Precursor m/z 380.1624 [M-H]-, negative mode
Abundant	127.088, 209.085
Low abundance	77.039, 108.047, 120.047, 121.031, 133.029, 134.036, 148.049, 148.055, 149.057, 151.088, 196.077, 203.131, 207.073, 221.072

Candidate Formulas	C21H23N3O4 (+2.2 ppm), C11H24FN9O3S (-2.6 ppm), C15H28ClN3O6 (+7.9 ppm); 78 CHNOPSFCl formulas within 10 ppm
Formula	C21H23N3O4
Precursor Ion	C21H22N3O4-
Fragments	209.085 C14H11NO-; 127.088 C6H11N2O-
Name	4-({4-[(3-carbamoylpiperidin-1-yl)methyl]phenyl}carbamoyl)benzoic acid
Smiles	NC(=O)C1CCCN(Cc2ccc(NC(=O)c3ccc(C(=O)O)cc3)cc2)C1
Instrument	Bruker timsTOF Pro 2
Collision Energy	60 eV
Ccs	189.4
